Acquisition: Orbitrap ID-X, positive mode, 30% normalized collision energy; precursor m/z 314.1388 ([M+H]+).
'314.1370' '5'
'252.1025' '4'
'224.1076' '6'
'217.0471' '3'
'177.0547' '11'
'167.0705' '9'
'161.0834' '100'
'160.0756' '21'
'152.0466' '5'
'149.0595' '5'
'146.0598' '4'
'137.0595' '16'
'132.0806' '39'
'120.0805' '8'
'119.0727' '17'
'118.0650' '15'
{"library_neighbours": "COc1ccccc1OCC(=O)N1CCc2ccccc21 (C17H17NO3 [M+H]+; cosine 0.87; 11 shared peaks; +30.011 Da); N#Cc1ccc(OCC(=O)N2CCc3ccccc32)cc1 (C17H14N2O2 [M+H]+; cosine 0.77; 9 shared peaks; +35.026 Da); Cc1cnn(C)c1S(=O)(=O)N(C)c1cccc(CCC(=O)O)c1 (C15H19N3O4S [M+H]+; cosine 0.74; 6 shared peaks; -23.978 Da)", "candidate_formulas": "C9H21FN5O4P (0.0 ppm), C18H19NO4 (+0.4 ppm), C10H21ClFN5O3 (-0.5 ppm), C11H25ClN3O3P (-2.2 ppm), C12H25Cl2N3O2 (-2.7 ppm); 18 CHNOPSFCl formulas within 5 ppm", "formula": "C18H19NO4", "groups": "amide, alcohol, methoxy, benzene ring", "smiles": "COc1cc(CO)ccc1OCC(=O)N1CCc2ccccc21", "name": "1-(2,3-dihydro-1H-indol-1-yl)-2-[4-(hydroxymethyl)-2-methoxyphenoxy]ethanone"}
